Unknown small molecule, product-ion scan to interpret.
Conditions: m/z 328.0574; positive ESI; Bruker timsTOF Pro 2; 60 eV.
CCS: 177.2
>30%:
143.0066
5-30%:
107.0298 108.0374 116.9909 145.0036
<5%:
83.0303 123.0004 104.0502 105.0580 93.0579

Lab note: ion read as [M+H]+, so M = 328.0574 - 1.0073 = 327.0501 Da.
Mass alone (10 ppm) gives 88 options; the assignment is C15H15ClFNO2S, error +1.6 ppm, RDBE 8.
Key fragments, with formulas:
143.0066 C7H5ClF+, loss of C8H11NO2S
108.0374 C7H5F+, loss of C8H11ClNO2S
107.0298 C7H4F+, loss of C8H12ClNO2S
Our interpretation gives N-[(4-chloro-3-fluorophenyl)methyl]-3-methanesulfonyl-4-methylaniline (C15H15ClFNO2S): Cc1ccc(NCc2ccc(Cl)c(F)c2)cc1S(C)(=O)=O
